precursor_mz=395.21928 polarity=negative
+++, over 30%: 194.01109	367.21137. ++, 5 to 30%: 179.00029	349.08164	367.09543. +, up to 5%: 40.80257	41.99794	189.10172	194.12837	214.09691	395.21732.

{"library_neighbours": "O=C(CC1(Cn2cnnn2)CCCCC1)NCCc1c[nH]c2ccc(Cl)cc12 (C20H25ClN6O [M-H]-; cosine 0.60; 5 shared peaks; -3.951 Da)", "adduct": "[M-H]-", "formula": "C21H28N6O2", "class": "Indoles", "groups": "amide, methoxy, benzene ring, indole", "smiles": "COc1ccc2[nH]cc(CCNC(=O)CC3(Cn4cnnn4)CCCCC3)c2c1", "instrument": "Orbitrap ID-X", "collision_energy": "NCE 15"}
